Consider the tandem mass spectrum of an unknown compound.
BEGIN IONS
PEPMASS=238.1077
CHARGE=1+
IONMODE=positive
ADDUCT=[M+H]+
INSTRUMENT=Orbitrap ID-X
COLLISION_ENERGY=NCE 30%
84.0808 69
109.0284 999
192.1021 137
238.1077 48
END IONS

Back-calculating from [M+H]+, 238.1077 - 1.0073 yields a neutral mass of 237.1004 Da.
Against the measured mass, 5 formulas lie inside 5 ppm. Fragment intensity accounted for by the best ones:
C12H15NO4 +1.3 ppm, 100%
C10H17F2NOS +2.2 ppm, 6%
C9H16FNO5 -3.5 ppm, 6%
C13H11N5 -4.3 ppm, 6%
C7H16ClN5O2 +4.9 ppm, 17%
Most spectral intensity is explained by C12H15NO4; it sits at +1.3 ppm with RDBE 6.
The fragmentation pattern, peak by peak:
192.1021 C11H14NO2+, loss of formic acid (or H2O + CO) (CH2O2)
109.0284 C6H5O2+, loss of C6H11NO2
84.0808 C5H10N+, loss of C7H6O4
Product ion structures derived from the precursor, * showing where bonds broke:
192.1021 *C1(C)CCN(C(=O)c2ccc(C)o2)C1
109.0284 *C(=O)c1ccc(C)o1
84.0808 *N1CCC(*)(C)C1
The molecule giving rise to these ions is Cc1ccc(C(=O)N2CCC(C)(C(=O)O)C2)o1 (C12H15NO4).
